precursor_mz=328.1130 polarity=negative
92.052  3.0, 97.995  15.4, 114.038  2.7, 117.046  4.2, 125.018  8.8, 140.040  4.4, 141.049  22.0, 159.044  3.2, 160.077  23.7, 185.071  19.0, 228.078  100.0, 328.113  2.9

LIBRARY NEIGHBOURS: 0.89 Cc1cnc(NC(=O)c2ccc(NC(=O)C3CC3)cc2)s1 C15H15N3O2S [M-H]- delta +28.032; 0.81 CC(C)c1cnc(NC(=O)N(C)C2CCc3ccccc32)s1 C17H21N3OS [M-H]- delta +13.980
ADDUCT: [M-H]-
NEUTRAL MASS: 329.1198
FORMULA: C17H19N3O2S
FRAGMENTS: 185.071 C11H9N2O-; 160.077 C10H10NO-; 141.049 C6H9N2S-; 125.018 C5H5N2S-; 97.995 C3H2N2S-
SMILES: c1nc(NC(=O)c2ccc(NC(=O)C3CC3)cc2)sc1C(C)C
INSTRUMENT: Bruker timsTOF Pro 2
COLLISION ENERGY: 40 eV
CCS: 190.8
